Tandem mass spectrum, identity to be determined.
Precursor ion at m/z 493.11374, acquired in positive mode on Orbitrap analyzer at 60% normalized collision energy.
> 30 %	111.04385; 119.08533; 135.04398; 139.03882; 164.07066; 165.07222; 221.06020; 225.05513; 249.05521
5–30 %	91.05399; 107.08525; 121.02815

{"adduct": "[M+H]+", "formula": "C26H20O10", "smiles": "c1c(-c2cc3c(C=CC(=O)OC(Cc4ccc(O)c(O)c4)C(=O)O)ccc(O)c3o2)ccc(O)c1O", "name": "Salvianolic acid C", "main_family": "Lamiaceae"}
